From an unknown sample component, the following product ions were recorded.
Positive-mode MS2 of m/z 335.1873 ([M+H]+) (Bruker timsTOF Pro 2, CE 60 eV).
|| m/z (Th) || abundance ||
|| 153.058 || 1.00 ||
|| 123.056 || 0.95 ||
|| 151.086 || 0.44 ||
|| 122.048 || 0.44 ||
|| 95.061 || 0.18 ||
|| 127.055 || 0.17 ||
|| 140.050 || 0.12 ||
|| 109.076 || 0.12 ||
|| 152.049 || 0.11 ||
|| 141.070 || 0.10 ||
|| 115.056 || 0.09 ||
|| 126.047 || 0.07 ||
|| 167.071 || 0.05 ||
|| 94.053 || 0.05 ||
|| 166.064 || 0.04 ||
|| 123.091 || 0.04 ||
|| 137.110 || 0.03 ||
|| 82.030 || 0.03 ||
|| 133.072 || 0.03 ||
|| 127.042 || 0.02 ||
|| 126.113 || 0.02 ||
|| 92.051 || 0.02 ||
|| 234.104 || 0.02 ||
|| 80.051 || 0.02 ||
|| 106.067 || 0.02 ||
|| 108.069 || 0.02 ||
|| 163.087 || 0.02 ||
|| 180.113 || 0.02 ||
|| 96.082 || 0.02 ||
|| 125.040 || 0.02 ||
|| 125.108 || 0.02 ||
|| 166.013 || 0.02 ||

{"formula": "C20H22N4O", "smiles": "CCn1nc(C)c(C(=O)N2CC=C(c3ccc(C#N)cc3)CC2)c1C"}
